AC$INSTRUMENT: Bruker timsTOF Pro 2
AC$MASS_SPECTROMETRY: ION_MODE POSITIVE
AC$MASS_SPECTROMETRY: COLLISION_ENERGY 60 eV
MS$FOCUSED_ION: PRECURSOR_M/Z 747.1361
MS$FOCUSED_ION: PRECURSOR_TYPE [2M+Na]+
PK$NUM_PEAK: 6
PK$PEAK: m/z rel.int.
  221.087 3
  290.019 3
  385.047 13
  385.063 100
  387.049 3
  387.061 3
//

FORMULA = C17H15FN2O4S
FRAGMENTS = 385.063 C17H15FN2NaO4S+
